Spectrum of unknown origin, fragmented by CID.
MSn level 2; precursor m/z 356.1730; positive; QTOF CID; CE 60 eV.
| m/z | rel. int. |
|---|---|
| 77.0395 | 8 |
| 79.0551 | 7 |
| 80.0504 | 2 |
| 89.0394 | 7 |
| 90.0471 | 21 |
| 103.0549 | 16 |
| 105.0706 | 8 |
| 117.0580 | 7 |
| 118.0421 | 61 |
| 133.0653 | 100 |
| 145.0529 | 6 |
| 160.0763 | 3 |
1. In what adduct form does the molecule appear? [M+H]+
2. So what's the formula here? C18H21N5O3
3. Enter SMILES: n1n[nH]cc1C1CN(Cc2coc(-c3ccc(OC)cc3)n2)CC1OC
4. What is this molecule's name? 4-[(3S,4S)-4-methoxy-1-{[2-(4-methoxyphenyl)-1,3-oxazol-4-yl]methyl}pyrrolidin-3-yl]-1H-1,2,3-triazole
